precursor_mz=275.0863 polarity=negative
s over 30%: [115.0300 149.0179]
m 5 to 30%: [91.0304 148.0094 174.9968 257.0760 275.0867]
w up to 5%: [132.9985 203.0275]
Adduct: [M-H]-
Neutral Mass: 276.0932
Formula: C14H16N2O2S
Neutral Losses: H2O (water) to 257.0760
Smiles: O=C(Nc1ccc2ncsc2c1)C1CCC(O)CC1
Instrument: Bruker timsTOF Pro 2
Collision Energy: 40 eV
Ccs: 168.1
